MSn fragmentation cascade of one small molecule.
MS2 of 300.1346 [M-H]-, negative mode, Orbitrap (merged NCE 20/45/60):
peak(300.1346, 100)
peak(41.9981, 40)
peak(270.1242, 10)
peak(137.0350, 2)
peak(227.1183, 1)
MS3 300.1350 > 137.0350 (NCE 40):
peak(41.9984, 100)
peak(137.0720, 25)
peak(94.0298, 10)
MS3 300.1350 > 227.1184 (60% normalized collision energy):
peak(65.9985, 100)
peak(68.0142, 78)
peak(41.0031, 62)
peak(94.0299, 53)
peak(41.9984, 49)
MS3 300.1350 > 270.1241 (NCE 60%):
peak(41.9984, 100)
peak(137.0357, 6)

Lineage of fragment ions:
C16H18N3O3- -(C10H13NO)-> C6H5N2O2-
C16H18N3O3- -(CH2O)-> C15H16N3O2-
What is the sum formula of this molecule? C16H19N3O3. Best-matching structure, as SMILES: c1ccccc1C(O)CN1CCC(c2cc(=O)[nH]c(=O)[nH]2)C1.
